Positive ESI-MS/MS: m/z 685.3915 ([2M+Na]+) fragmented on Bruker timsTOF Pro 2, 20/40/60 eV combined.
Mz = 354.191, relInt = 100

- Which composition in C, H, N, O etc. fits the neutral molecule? C17H25N5O2
- Peak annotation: 354.191 C17H25N5NaO2+
